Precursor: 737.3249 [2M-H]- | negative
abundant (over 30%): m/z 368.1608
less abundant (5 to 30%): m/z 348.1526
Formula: C18H22F3N3O2. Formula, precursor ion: C36H43F6N6O4-. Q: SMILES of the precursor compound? CC1(C)C(=O)Nc2cc(C(=O)NCC3CCN(CC(F)(F)F)C3)ccc21. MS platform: Bruker timsTOF Pro 2. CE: 20/40/60 eV combined. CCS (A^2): 275.1.
